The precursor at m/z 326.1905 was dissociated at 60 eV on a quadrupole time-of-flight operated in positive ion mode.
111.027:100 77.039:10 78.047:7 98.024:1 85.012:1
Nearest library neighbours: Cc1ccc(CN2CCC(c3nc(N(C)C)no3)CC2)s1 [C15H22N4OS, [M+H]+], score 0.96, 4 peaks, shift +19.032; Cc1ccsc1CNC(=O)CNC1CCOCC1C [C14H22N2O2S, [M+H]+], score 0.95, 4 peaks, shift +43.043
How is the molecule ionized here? [M+H]+
Give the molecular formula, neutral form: C16H27N3O2S
Molecular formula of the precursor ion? C16H28N3O2S+
What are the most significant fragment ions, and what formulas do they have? 111.027 C6H7S+
Enter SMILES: Cc1ccc(CN(C(=O)NCCC(=O)NC(C)C)C(C)C)s1
